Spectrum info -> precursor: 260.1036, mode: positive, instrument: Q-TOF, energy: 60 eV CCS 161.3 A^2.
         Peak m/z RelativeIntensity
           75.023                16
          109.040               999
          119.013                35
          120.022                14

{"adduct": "[M+H]+", "formula": "C13H13N3O3", "fragments": "119.013 C7H3O2+; 109.040 C5H5N2O+", "groups": "ester, amide, methoxy, benzene ring, pyrazole", "smiles": "COC(=O)c1cccc(NC(=O)c2cc(C)n[nH]2)c1"}
